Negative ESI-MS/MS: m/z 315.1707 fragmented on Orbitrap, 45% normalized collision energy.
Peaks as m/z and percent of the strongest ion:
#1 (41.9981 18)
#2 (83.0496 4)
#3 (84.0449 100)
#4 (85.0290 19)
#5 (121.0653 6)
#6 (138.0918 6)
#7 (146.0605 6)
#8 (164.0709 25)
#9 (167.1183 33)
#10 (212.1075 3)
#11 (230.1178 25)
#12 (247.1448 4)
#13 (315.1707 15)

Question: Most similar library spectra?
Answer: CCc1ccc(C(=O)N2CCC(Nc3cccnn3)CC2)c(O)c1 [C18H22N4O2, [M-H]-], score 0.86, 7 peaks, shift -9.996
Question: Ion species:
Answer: [M-H]-
Question: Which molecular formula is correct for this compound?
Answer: C18H24N2O3
Question: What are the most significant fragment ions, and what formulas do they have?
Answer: 230.1178 C14H16NO2-, 167.1183 C9H15N2O-, 164.0709 C9H10NO2-, 84.0449 C4H6NO-, 41.9981 CNO-
Question: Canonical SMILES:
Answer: CCc1ccc(O)c(C(=O)N2CCC(NC(=O)C3CC3)CC2)c1
